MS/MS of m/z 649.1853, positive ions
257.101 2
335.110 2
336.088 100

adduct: [2M+Na]+
neutral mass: 313.0984
formula: C14H19NO5S
precursor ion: C28H38N2NaO10S2+
rdbe: 6
instrument: Bruker timsTOF Pro 2
collision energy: stepped 20/40/60 eV
ccs: 206.0
